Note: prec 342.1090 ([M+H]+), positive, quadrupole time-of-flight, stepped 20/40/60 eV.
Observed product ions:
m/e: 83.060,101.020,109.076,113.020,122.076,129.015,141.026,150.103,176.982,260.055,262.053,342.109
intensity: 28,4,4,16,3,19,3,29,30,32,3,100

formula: C15H17F2N3O2S
smiles: Fc1ccc(S(=O)(=O)N2CCCCC2c2ccnn2C)c(F)c1
